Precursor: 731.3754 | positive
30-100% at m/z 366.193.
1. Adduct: [2M+H]+
2. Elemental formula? C19H27NO6
3. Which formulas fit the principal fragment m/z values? 366.193 C19H28NO6+
4. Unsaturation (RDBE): 7
5. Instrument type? Bruker timsTOF Pro 2
6. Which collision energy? 20 eV
7. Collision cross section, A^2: 262.3
